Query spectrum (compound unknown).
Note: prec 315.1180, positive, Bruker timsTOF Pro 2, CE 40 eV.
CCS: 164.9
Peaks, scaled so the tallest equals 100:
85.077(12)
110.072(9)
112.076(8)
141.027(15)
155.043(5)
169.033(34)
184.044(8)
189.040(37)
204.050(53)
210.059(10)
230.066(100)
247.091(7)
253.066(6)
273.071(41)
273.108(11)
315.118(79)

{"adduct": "[M+H]+", "formula": "C12H13F3N6O", "smiles": "CC1CC(=O)NCCN1c1ccc2nnc(C(F)(F)F)n2n1"}
